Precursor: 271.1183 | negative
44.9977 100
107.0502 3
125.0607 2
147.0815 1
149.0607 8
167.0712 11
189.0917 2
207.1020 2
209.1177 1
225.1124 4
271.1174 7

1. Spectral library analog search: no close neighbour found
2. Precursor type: [M+HCOO]-
3. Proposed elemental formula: C12H18O4
4. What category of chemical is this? Carbonyl compounds
5. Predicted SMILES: CC(C)(O)C=CC1=CC(=O)C(C)(O)CC1O
6. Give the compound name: acremine A
7. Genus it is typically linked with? Acremonium
8. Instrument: Orbitrap ID-X, MSn scans merged into one pseudo-MS2
9. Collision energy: NCE 15/20/40/60 merged
